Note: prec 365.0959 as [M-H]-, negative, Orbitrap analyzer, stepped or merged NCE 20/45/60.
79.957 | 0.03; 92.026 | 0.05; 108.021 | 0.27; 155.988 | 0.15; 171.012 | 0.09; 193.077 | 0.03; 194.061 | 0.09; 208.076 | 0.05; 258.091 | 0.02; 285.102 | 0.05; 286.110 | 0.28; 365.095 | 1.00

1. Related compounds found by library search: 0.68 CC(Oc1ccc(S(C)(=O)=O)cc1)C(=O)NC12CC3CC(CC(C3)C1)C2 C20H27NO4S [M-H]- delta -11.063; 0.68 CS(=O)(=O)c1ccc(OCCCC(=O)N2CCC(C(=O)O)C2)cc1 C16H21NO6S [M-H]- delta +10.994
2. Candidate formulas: C14H19N6O2PS (+1.1 ppm), C20H18N2O3S (-1.7 ppm), C18H12F2N6O (-2.4 ppm), C20H21ClF2S (+3.1 ppm), C11H17F2N6O4P (+4.0 ppm); 65 CHNOPSFCl formulas within 5 ppm
3. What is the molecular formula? C20H18N2O3S
4. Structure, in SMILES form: COc1ccc(S(=O)(=O)Nc2ccccc2C=Cc2ccncc2)cc1
